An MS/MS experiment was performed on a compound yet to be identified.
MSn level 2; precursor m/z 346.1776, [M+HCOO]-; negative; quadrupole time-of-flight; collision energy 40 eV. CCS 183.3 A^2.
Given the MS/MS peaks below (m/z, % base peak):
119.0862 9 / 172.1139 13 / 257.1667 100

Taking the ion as [M+HCOO]-, the neutral mass is 346.1776 - 44.9982 = 301.1794 Da.
Accurate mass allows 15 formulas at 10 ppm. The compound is C17H23N3O2 (+1.2 ppm, 8 rings plus double bonds).
Fragment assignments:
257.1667 C16H21N2O-, loss of C2H3NO3
172.1139 C12H14N-, loss of C6H10N2O4
119.0862 C9H11-, loss of C9H13N3O4
The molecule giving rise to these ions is CC1(C)CCC(NC(=O)C2(NC(N)=O)CC2)c2ccccc21 (C17H23N3O2).
